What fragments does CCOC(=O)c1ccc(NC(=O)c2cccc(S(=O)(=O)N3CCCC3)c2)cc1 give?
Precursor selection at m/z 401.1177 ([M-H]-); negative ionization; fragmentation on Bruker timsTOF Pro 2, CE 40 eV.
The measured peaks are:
peak_mz | Intensity
--- | ---
401.119 | 31
373.087 | 13
267.091 | 100
239.059 | 8
210.059 | 3
195.070 | 25
190.051 | 3
162.020 | 2
134.028 | 42
118.030 | 2
64.971 | 2
